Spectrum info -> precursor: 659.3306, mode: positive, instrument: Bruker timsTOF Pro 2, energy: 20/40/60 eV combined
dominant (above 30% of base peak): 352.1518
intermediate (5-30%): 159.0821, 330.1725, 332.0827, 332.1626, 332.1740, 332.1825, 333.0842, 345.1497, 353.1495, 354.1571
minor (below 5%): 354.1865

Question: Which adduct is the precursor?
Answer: [2M+H]+
Question: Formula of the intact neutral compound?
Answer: C19H23NO4
Question: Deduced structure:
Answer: O=C(N1CC2COCCC2(C(=O)O)C1)C1(Cc2ccccc2)CC1
Question: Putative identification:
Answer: (3aS,7aS)-2-(1-benzylcyclopropanecarbonyl)-octahydropyrano[3,4-c]pyrrole-7a-carboxylic acid
